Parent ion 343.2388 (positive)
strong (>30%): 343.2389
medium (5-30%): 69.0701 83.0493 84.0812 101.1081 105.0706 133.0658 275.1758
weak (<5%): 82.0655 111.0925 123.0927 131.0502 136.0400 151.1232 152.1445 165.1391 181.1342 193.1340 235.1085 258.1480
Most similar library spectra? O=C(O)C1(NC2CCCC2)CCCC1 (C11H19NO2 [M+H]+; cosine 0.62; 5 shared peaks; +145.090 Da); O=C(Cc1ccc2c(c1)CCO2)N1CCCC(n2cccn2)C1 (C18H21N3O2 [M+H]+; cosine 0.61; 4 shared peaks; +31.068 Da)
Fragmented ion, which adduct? [M+H]+
Determine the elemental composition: C21H30N2O2
Can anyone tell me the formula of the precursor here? C21H31N2O2+
Groups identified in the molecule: amide; tertiary amine; benzene ring; piperidine; prenyl
Predicted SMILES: CC(C)=CCN1CCC(NC(=O)CC2CCOc3ccccc32)CC1
Which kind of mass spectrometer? Bruker timsTOF Pro 2
Energy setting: 20/40/60 eV combined
Collision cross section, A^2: 180.7
